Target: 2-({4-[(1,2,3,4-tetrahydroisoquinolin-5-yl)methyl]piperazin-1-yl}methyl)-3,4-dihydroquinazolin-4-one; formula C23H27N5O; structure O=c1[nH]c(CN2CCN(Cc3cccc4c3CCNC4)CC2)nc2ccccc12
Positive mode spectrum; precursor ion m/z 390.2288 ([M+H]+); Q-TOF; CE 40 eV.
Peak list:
- 117.070 (100) = C9H9+
- 144.081 (39) = C10H10N+
- 146.097 (30) = C10H12N+
- 244.181 (17) = C15H22N3+
- 115.055 (8) = C9H7+
- 129.070 (7) = C10H9+
- 99.092 (5) = C5H11N2+
- 161.071 (4) = C9H9N2O+
- 97.076 (3) = C5H9N2+
- 98.084 (3) = C5H10N2+
- 91.055 (3) = C7H7+
- 390.230 (2) = C23H28N5O+
